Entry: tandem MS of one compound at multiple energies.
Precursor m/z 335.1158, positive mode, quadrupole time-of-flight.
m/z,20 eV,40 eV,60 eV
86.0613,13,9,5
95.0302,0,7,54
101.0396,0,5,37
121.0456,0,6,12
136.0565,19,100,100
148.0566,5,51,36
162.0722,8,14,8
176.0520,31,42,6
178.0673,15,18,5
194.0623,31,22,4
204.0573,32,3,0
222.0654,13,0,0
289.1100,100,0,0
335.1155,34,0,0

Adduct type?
[M+H]+
What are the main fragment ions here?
289.1100 C14H14FN4O2+, 204.0573 C10H7FN3O+, 95.0302 C6H4F+, 86.0613 C4H8NO+
Molecular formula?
C15H15FN4O4
SMILES:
Cc1c(C(=O)N2CCOCC2C(=O)O)nnn1-c1ccc(F)cc1
